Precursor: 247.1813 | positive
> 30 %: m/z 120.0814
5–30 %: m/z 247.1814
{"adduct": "[M+H]+", "formula": "C15H22N2O", "fragments": "120.0814 C8H10N+", "smiles": "CN(CC(=O)NC1CCCCC1)c1ccccc1", "instrument": "Bruker timsTOF Pro 2", "collision_energy": "20 eV", "ccs": "164.6"}
